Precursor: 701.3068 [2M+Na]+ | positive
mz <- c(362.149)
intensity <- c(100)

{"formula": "C19H21N3O3", "precursor_ion": "C38H42N6NaO6+", "instrument": "Bruker timsTOF Pro 2", "collision_energy": "40 eV", "ccs": "253.9"}
